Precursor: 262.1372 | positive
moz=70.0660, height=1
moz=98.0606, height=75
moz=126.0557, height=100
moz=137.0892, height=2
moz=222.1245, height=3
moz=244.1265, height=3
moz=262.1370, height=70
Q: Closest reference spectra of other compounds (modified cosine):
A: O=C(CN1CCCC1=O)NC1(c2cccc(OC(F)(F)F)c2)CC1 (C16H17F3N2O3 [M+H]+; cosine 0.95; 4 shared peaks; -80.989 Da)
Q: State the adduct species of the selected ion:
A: [M+H]+
Q: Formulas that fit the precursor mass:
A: C14H19N3S (-0.2 ppm), C13H21ClFNO (+1.4 ppm), C11H17F2N3O2 (+4.0 ppm); 12 CHNOPSFCl formulas within 10 ppm
Q: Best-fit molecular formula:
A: C11H17F2N3O2
Q: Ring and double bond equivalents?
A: 4
Q: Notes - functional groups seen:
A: amide; lactam; secondary amine; piperidine
Q: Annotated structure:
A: C(=O)(CN1CCCC1=O)NC1CNCCC1(F)F
Q: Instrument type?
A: Bruker timsTOF Pro 2
Q: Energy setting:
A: 20 eV
Q: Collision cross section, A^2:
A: 154.2
